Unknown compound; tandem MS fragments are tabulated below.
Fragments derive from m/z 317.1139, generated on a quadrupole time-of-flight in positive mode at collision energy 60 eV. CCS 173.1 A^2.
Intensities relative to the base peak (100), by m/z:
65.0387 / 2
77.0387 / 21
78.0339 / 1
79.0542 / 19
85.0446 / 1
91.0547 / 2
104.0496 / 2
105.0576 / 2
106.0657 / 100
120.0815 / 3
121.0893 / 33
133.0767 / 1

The [M+H]+ assignment implies a neutral mass of 317.1139 - 1.0073 = 316.1066 Da.
Only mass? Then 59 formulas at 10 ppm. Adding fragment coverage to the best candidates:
C13H17FN2O6 -1.4 ppm, 100%
C12H12F4N6 +2.1 ppm, 100%
C14H18F2N2O2S +2.9 ppm, 100%
C9H14ClFN10 -2.9 ppm, 100%
C12H12F4N6 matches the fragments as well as C14H18F2N2O2S; still, the formula is C14H18F2N2O2S (+2.9 ppm, RDBE 6).
Given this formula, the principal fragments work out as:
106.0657 C7H8N+, loss of C7H11F2NO2S
79.0542 C6H7+, loss of C8H12F2N2O2S
77.0387 C6H5+, loss of C8H14F2N2O2S; phenyl
Verdict: c1cc(N(C)C)cc(S(=O)(=O)N2CC3(CCC3(F)F)C2)c1 (formula C14H18F2N2O2S).
